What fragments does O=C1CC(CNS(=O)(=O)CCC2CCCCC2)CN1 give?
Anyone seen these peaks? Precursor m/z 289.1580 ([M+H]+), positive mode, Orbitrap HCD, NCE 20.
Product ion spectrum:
69.0698|12.8%(C5H9+) 98.0601|6.7%(C5H8NO+) 111.1169|3.2%(C8H15+) 115.0867|40.1%(C5H11N2O+) 161.0381|10.6%(C5H9N2O2S+) 169.0609|2.9% 289.1586|100.0%(C13H25N2O3S+)
